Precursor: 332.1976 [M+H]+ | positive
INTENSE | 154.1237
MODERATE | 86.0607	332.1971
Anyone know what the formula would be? C18H25N3O3
Fragment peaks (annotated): 154.1237 C9H16NO+; 86.0607 C4H8NO+
Can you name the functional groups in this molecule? amide; tertiary amine; benzene ring; morpholine
Structure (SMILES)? C(=O)(Nc1cccc(C(=O)NC)c1)C1COCCN1CC1CCC1
Instrument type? Bruker timsTOF Pro 2
Energy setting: 20/40/60 eV combined
Collision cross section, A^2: 180.8
